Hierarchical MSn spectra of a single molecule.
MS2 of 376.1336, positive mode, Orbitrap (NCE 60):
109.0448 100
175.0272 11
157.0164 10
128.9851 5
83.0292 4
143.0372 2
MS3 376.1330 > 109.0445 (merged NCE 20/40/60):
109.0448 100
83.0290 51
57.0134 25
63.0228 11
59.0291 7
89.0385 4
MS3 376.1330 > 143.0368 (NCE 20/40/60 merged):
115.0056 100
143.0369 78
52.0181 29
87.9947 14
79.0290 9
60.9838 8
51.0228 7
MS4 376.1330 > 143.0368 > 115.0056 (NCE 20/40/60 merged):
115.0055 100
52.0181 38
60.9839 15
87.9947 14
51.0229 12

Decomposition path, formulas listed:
C18H20ClFN5O+ -(C11H14ClN5O)-> C7H6F+
Question: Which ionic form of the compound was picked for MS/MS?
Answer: [M+H]+
Question: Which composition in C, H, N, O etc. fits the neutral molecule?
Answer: C18H19ClFN5O
Question: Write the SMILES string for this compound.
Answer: CCn1cc(Cl)c(C(=O)Nc2c(C)nn(Cc3cccc(F)c3)c2C)n1
